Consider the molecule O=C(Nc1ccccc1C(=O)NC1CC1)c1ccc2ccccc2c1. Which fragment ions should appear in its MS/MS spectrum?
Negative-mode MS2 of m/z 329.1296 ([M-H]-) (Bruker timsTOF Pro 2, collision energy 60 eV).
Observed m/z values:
216.082   100 <C16H10N->
271.088   42 <C18H11N2O->
145.041   39 <C8H5N2O->
127.055   33 <C10H7->
244.075   16 <C17H10NO->
244.085   7
183.053   5
